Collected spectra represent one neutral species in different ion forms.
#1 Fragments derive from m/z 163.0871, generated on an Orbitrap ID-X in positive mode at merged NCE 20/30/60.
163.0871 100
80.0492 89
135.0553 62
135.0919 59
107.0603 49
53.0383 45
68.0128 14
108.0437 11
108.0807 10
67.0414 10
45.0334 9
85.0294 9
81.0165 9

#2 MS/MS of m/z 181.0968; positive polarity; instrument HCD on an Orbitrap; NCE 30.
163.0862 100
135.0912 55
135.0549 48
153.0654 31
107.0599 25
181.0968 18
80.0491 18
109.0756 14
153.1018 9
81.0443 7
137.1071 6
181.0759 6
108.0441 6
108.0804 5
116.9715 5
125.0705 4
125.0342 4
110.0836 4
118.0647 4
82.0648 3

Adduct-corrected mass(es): 180.0904 from 163.0871 as [M+H-H2O]+, 180.0895 from 181.0968 as [M+H]+.
Chemical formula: C9H12N2O2. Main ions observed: from the [M+H]+ precursor, 163.0862 C9H11N2O+, 153.0654 C7H9N2O2+, 135.0912 C8H11N2+, 135.0549 C7H7N2O+, 107.0599 C6H7N2+. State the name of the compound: 3-cyclopropyl-1-ethyl-1H-pyrazole-4-carboxylic acid. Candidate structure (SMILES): CCn1cc(C(=O)O)c(C2CC2)n1.
